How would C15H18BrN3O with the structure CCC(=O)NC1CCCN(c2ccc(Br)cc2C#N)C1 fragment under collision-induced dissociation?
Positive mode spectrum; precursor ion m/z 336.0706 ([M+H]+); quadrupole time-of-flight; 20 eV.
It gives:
336.0710:999[C15H19BrN3O+] 280.0447:293[C12H15BrN3+] 263.0180:715[C12H12BrN2+] 140.1074:209[C8H14NO+] 84.0811:21[C5H10N+]
Collision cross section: 169.4
